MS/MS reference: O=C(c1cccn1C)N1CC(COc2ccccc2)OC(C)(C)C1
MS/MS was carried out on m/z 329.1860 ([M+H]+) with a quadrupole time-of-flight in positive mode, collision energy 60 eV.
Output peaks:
77.040/8 78.035/2 79.055/2 80.051/26 94.066/7 105.070/4 108.045/100 120.082/2 121.088/2
